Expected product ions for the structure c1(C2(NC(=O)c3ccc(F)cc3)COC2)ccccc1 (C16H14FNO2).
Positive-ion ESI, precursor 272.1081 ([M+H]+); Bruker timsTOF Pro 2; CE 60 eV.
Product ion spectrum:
peak 95.030 100 [C6H4F+]
peak 123.027 24
peak 75.024 19
peak 77.039 15
peak 74.016 11
peak 122.041 9 [C7H5FN+]
peak 103.055 9
peak 115.055 6
peak 79.055 5
peak 105.071 4
peak 91.055 3
